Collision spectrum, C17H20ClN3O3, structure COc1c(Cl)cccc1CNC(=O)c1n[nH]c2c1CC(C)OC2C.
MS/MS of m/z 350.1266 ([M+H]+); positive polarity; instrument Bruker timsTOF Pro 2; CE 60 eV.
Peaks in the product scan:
strong (>30%): 125.016 [C7H6Cl+]
medium (5-30%): 89.039 [C7H5+] 91.054 [C7H7+] 99.000 [C5H4Cl+]
weak (<5%): 135.056 [C7H7N2O+] 155.027 [C8H8ClO+]
